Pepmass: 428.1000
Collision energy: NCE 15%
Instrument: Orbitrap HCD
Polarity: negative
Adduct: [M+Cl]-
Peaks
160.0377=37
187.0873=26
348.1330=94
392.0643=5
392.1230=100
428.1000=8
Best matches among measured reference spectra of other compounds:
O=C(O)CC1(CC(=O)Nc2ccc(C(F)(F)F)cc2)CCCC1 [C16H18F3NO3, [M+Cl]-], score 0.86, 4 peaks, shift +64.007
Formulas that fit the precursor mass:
C14H30ClFNO4PS (+0.1 ppm), C21H22ClF2NO2 (-0.3 ppm), C19H18F3N3O3 (+1.5 ppm), C25H19N3S (+1.6 ppm), C11H25F2N5O4S2 (-2.6 ppm); 72 CHNOPSFCl formulas within 5 ppm
Composition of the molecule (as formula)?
C19H18F3N3O3
Precursor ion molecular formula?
C19H18ClF3N3O3-
What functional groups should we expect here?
urea; carbamate; benzene ring; trifluoromethyl
Q: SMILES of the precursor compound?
Cc1ccc(N2CC(CNC(=O)Nc3ccccc3C(F)(F)F)OC2=O)cc1
